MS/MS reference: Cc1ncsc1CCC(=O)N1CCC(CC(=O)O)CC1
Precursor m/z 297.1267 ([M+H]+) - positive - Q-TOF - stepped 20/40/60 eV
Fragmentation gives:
<pre>
79.0548(25) = C6H7+
81.0705(43) = C6H9+
82.0657(180) = C5H8N+
83.0497(27) = C5H7O+
85.0111(27)
85.0652(38) = C5H9O+
110.0606(33) = C6H8NO+
112.0219(240) = C5H6NS+
126.0375(110) = C6H8NS+
126.0918(145) = C7H12NO+
144.1023(192) = C7H14NO2+
152.0711(23) = C8H10NO2+
154.0325(48) = C7H8NOS+
297.1273(1000) = C14H21N2O3S+
</pre>
